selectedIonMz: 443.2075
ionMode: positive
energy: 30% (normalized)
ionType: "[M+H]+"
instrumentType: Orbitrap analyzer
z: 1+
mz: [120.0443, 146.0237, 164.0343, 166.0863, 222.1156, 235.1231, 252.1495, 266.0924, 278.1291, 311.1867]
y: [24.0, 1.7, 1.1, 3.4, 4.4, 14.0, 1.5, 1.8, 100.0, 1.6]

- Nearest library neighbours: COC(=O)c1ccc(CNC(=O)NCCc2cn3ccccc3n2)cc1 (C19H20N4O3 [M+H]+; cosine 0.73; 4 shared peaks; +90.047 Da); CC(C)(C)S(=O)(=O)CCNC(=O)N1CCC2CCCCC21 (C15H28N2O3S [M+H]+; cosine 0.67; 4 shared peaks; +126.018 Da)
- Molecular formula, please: C26H26N4O3
- Neutral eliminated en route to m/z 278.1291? C9H11NO2
- IHD? 16
- Molecular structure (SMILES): CCOC(=O)c1ccccc1NC(=O)NCC(c1cccnc1)c1cn(C)c2ccccc12
- Name: ETHYL 2-({[2-(1-METHYL-1H-INDOL-3-YL)-2-(PYRIDIN-3-YL)ETHYL]CARBAMOYL}AMINO)BENZOATE
